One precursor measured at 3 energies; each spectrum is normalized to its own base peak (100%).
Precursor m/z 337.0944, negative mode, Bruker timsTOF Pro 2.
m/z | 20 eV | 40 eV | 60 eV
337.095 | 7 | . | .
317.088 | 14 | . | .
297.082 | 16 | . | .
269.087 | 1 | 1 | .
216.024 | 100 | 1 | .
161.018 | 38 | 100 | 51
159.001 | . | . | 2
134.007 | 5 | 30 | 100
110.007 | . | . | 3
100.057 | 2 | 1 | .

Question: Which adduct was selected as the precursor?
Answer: [M-H]-
Question: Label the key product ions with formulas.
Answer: 317.088 C15H14FN4OS-, 297.082 C15H13N4OS-, 216.024 C10H6N3OS-, 161.018 C8H5N2S-
Question: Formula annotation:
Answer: C15H16F2N4OS
Question: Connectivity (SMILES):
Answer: O=C(NCc1nc(-c2ccncc2)cs1)N1CCCC1C(F)F
